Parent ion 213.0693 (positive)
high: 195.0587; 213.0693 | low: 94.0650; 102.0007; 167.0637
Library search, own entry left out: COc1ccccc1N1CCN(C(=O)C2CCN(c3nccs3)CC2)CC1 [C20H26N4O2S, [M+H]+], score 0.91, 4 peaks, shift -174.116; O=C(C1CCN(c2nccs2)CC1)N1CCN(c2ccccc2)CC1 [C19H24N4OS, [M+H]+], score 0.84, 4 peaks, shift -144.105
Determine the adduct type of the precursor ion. [M+H]+
Formula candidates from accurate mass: C9H12N2O2S (+0.4 ppm), C7H6F2N6 (-0.8 ppm), C7H14FO4P (+3.1 ppm); 6 CHNOPSFCl formulas within 5 ppm
Identify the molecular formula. C9H12N2O2S
Which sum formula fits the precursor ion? C9H13N2O2S+
Assign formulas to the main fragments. 195.0587 C9H11N2OS+
What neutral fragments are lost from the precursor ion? H2O (water) to 195.0587
What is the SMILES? O=C(O)C1CCCN(c2nccs2)C1
Putative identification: 1-(thiazol-2-yl)piperidine-3-carboxylic acid
MS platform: Orbitrap ID-X
Collision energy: NCE 20%
